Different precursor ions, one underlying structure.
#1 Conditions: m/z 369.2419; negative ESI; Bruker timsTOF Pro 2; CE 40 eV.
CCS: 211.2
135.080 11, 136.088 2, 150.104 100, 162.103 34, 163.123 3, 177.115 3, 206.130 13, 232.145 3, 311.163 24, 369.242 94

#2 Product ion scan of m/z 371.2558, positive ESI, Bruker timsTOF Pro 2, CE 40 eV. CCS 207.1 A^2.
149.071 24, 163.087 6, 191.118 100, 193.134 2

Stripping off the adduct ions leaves 370.2492 from 369.2419 as [M-H]-; 370.2485 from 371.2558 as [M+H]+.
Which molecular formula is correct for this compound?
C20H30N6O
MS2 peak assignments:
from the [M-H]- precursor, 311.163 C16H19N6O-; 206.130 C11H16N3O-; 177.115 C9H13N4-; 162.103 C9H12N3-; 150.104 C8H12N3-
Structural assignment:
CCCN(CC)c1ccc(C(=O)N2CCC(c3n[nH]c(CC)n3)CC2)cn1
